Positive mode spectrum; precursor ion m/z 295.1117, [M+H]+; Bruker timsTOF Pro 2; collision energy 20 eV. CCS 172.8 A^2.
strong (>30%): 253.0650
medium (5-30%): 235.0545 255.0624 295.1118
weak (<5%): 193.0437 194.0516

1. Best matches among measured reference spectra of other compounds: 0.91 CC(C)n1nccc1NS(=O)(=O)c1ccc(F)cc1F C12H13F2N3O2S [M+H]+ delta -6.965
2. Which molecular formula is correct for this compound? C14H18N2O3S
3. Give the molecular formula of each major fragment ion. 253.0650 C11H13N2O3S+; 235.0545 C11H11N2O2S+; 194.0516 C9H10N2OS+
4. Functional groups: ester, thioether, benzene ring, imidazole
5. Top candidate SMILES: CCOc1ccc2nc(SCC(=O)OC(C)C)[nH]c2c1
6. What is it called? propan-2-yl 2-[(6-ethoxy-1H-1,3-benzodiazol-2-yl)sulfanyl]acetate
